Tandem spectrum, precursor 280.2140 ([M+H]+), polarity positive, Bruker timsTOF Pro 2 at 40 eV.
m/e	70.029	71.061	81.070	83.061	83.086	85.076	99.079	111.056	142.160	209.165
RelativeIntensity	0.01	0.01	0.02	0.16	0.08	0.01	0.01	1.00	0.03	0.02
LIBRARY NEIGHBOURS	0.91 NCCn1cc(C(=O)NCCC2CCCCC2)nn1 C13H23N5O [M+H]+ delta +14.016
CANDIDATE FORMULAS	C11H26FN5O2 (-1.2 ppm), C14H25N5O (+2.9 ppm), C12H30N3O2P (-3.0 ppm), C11H29N5OS (-9.2 ppm); 6 CHNOPSFCl formulas within 10 ppm
FORMULA	C14H25N5O
PRECURSOR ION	C14H26N5O+
FRAGMENTS	142.160 C9H20N+; 83.086 C6H11+
SMILES	NCCn1cc(C(=O)NCCCC2CCCCC2)nn1
